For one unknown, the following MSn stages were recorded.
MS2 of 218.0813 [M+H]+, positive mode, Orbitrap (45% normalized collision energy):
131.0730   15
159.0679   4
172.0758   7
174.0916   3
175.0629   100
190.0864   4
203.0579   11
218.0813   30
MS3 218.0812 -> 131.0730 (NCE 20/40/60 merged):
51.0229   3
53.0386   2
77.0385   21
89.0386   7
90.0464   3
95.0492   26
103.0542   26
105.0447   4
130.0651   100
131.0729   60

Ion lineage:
C12H12NO3+ -(C3H3O3)-> C9H9N+
{"formula": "C12H11NO3", "smiles": "COc1ccc2nc(C)cc(C(=O)O)c2c1", "name": "6-methoxy-2-methylquinoline-4-carboxylic acid"}
